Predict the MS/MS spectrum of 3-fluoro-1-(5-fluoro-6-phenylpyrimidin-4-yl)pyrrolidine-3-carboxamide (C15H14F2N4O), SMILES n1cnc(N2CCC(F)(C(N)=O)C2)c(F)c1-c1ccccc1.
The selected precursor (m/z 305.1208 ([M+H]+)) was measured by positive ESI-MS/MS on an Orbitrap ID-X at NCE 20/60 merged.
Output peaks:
strong (>30%): 305.121
medium (5-30%): 174.059 202.077 240.093 268.088 285.115
weak (<5%): 190.077 213.082 220.087 258.104
